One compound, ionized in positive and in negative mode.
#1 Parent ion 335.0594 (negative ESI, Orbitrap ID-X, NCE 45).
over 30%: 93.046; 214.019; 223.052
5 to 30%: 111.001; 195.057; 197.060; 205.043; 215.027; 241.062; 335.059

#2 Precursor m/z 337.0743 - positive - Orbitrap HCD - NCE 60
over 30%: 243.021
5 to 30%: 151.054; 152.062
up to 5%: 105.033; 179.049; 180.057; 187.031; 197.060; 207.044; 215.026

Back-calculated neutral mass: 336.0667 from 335.0594 as [M-H]-; 336.0670 from 337.0743 as [M+H]+.
formula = C19H13ClN2O2
fragments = from the [M-H]- precursor, 223.052 C13H7N2O2-; 215.027 C13H8ClO-; 214.019 C13H7ClO-; 111.001 C6H4Cl-; 93.046 C5H5N2-
smiles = O=C(Nc1ccncc1)c1ccccc1C(=O)c1ccc(Cl)cc1
